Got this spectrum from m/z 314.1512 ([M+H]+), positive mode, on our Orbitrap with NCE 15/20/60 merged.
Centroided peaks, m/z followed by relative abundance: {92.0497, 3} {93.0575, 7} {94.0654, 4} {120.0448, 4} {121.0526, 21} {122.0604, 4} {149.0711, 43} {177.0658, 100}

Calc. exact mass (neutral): 313.1426
Assign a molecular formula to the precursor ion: C17H20N3O3+
Interpreted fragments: 177.0658 C9H9N2O2+; 149.0711 C8H9N2O+; 122.0604 C7H8NO+; 121.0526 C7H7NO+; 120.0448 C7H6NO+; 94.0654 C6H8N+; 93.0575 C6H7N+; 92.0497 C6H6N+
Looking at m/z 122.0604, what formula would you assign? C7H8NO+
Q: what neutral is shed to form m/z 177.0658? C8H11NO
Molecular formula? C17H19N3O3
Calc. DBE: 10
Predicted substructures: amide; benzene ring
Translate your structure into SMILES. CCOc1ccccc1NC(=O)Cn1nc(C2CC2)ccc1=O
